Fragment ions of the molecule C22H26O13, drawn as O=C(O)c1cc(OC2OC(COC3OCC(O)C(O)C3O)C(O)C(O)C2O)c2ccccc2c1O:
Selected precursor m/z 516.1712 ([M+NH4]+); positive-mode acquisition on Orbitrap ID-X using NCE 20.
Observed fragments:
strong (>30%): 205.0497 [C11H9O4+]
medium (5-30%): 115.0387 [C5H7O3+] 269.2266
weak (<5%): 97.0281 [C5H5O2+] 145.0493 [C6H9O4+] 73.0281 [C3H5O2+] 127.0385 [C6H7O3+] 133.0494 [C5H9O4+] 295.1028 [C11H19O9+] 85.0280 [C4H5O2+]
